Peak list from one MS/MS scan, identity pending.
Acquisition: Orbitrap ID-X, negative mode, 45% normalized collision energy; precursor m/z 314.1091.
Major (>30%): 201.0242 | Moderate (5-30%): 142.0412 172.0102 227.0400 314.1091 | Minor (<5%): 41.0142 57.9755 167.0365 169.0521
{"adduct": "[M-H]-", "neutral_mass": "315.1154", "precursor_ion": "C15H16N5OS-", "fragments": "227.0400 C11H7N4S-; 201.0242 C9H5N4S-; 169.0521 C9H5N4-", "neutral_losses": "C4H9NO (morpholine) to 227.0400", "formula": "C15H17N5OS", "rdbe": "10", "groups": "tertiary amine, thioether, benzene ring, indole, morpholine", "smiles": "c1ccc2c(c1)[nH]c1nc(SCCN3CCOCC3)nnc12"}
